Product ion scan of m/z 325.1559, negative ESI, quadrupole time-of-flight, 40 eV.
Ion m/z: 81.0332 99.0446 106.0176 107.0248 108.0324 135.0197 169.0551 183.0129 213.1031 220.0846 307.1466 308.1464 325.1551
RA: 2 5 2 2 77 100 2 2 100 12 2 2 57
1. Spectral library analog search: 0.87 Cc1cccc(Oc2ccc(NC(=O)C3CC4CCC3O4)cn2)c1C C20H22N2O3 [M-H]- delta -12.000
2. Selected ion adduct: [M-H]-
3. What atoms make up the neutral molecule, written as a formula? C19H22N2O3
4. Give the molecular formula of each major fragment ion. 220.0846 C11H12N2O3-, 213.1031 C13H13N2O-, 135.0197 C6H3N2O2-, 108.0324 C5H4N2O-, 99.0446 C5H7O2-
5. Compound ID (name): N-[6-(3,4-dimethylphenoxy)pyridin-3-yl]oxane-3-carboxamide
6. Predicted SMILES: Cc1ccc(Oc2ccc(NC(=O)C3CCCOC3)cn2)cc1C
